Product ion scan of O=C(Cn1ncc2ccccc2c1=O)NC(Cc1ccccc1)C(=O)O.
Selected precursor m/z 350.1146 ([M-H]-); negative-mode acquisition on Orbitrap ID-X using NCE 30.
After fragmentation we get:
mass/charge     int [%]
   118.0653          25
   132.0444          21
   145.0396          33
   147.0439          33
   159.0552          26
   164.0704         100
   175.0863          49
   187.0499          18
